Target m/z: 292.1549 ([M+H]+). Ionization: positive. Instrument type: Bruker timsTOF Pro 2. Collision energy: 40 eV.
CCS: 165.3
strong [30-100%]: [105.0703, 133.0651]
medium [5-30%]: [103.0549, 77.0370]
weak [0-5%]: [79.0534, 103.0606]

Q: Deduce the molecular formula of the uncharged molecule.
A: C16H21NO4
Q: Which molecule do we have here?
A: 2-[1-(2,5-dimethylphenyl)-N-(oxan-4-yl)formamido]acetic acid
Q: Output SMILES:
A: Cc1ccc(C)c(C(=O)N(CC(=O)O)C2CCOCC2)c1
